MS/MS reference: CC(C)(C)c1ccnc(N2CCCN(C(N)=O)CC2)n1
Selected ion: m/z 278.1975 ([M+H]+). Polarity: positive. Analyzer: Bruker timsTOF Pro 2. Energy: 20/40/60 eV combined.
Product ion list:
m/z,intensity,ion
278.198,0.90,C14H24N5O+
261.172,1.00,C14H21N4O+
235.193,0.98,C13H23N4+
233.141,0.18,C12H17N4O+
192.151,0.46,C11H18N3+
178.135,0.48,C10H16N3+
177.127,0.09,
164.119,0.30,C9H14N3+
163.111,0.15,
162.104,0.20,C9H12N3+
148.088,0.26,C8H10N3+
134.073,0.09,C7H8N3+
CCS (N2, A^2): 160.8
